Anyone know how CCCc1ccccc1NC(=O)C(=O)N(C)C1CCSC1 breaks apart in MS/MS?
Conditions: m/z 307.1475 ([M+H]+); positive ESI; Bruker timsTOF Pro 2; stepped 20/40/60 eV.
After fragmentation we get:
85.0106/6 (C4H5S+); 87.0263/100 (C4H7S+); 118.0671/3 (C5H12NS+); 130.0686/3 (C6H12NS+); 136.1129/3 (C9H14N+); 144.0808/5 (C10H10N+); 145.0905/5; 146.0967/6 (C10H12N+); 160.1128/3; 188.1452/10; 214.1241/3; 222.1322/15; 232.1147/5; 273.1613/3 (C16H21N2O2+); 307.1493/8 (C16H23N2O2S+)
